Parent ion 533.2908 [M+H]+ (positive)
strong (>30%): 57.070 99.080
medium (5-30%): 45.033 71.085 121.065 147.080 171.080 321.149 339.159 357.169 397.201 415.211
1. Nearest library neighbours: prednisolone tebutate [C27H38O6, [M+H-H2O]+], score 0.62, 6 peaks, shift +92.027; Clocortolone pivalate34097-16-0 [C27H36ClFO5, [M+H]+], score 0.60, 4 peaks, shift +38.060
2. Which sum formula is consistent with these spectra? C30H41FO7
3. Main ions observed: 415.211 C24H31O6+; 397.201 C24H29O5+; 339.159 C21H23O4+; 171.080 C12H11O+; 147.080 C10H11O+; 99.080 C6H11O+; 71.085 C5H11+; 57.070 C4H9+
4. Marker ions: 57.070 = butyl cation
5. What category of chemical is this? Pregnane steroids
6. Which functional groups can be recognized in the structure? ester, ketone, alcohol, steroid-type tetracycle
7. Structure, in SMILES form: CC(C)(C)CC(=O)OCC(=O)C12OC(C)(C)OC1CC1C3CCC4=CC(=O)C=CC4(C)C3(F)C(O)CC12C
8. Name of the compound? Triamcinolone hexacetonide
9. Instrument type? Orbitrap ID-X, MSn scans merged into one pseudo-MS2
10. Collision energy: merged NCE 15/20/40/60
